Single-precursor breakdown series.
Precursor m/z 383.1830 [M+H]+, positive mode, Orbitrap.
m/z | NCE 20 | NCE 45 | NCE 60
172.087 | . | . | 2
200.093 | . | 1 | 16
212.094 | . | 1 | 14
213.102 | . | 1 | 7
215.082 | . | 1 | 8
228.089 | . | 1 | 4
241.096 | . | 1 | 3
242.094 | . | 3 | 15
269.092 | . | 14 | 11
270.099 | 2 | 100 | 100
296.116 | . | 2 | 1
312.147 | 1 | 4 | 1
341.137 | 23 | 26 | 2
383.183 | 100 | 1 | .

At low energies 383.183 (C19H23N6O3+) dominates the spectrum; 270.099 (C13H12N5O2+) does so at high energies.
formula	C19H22N6O3
smiles	CC(Oc1ccc2c(c1)OCCn1cc(-c3ncnn3C(C)C)nc1-2)C(N)=O
